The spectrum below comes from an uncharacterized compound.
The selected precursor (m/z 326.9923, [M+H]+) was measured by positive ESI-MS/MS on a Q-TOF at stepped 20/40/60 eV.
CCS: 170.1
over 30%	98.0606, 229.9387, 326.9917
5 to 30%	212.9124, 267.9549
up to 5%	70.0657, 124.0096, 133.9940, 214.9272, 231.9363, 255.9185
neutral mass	325.9837
precursor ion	C11H12BrN4OS+
fragments	267.9549 C9H7BrN3S+; 229.9387 C6H5BrN3S+; 214.9272 C6H4BrN2S+; 212.9124 C6H2BrN2S+; 98.0606 C5H8NO+; 70.0657 C4H8N+
diagnostic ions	70.0657 = pyrrolinium (proline/pyrrolidine immonium)
formula	C11H11BrN4OS
rdbe	8
groups	lactam; aniline nitrogen; thiophene; pyrimidine; aryl bromide
smiles	CN1CC(Nc2ncnc3cc(Br)sc23)CC1=O
